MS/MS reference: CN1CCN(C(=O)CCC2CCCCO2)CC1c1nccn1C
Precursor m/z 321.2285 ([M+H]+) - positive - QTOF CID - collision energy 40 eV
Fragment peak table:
strong (>30%): 81.070 83.061 95.086 99.093 123.081 141.092 239.176
medium (5-30%): 85.029 97.066 98.085
weak (<5%): 70.065 79.055 84.068 97.077 105.071 140.095 198.149
